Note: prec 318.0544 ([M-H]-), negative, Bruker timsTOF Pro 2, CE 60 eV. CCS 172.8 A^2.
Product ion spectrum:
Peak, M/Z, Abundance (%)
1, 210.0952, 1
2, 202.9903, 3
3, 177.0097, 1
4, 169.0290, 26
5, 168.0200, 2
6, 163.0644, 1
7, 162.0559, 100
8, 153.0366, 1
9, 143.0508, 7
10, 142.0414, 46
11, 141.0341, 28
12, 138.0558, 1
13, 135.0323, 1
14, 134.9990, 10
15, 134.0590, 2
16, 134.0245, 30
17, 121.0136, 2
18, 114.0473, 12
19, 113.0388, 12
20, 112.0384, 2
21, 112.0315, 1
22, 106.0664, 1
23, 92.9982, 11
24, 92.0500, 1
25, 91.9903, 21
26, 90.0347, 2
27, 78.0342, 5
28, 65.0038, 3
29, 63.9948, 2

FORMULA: C16H14ClNO4
GROUPS: carboxylic acid, amide, benzene ring, pyrrolidine, furan, aryl chloride
NAME: 1-[5-(2-chlorophenyl)furan-2-carbonyl]pyrrolidine-2-carboxylic acid
SMILES: O=C(O)C1CCCN1C(=O)c1ccc(-c2ccccc2Cl)o1
